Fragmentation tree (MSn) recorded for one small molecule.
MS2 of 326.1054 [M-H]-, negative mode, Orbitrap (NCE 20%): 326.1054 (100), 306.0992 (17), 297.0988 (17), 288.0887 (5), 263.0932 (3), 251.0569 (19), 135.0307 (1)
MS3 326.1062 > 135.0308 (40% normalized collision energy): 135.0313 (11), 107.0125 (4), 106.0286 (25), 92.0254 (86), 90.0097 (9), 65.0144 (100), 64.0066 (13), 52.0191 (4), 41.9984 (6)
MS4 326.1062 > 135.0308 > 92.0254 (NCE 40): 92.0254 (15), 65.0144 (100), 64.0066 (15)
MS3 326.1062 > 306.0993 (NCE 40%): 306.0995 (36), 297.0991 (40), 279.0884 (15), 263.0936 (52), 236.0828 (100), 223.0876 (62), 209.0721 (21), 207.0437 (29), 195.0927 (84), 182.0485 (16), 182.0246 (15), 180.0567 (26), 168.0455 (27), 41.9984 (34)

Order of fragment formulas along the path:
C16H13FN5O2- -(C11H10FNO)-> C5H3N4O- -(CHNO)-> C4H2N3-
C16H13FN5O2- -(FH)-> C16H12N5O2-
FORMULA	C16H14FN5O2
NAME	N-cyclopropyl-N-[(2-fluorophenyl)methyl]-7-oxo-1H,6H,7H-pyrazolo[4,3-d]pyrimidine-3-carboxamide
SMILES	O=C(c1[nH]nc2c(=O)[nH]cnc12)N(Cc1ccccc1F)C1CC1
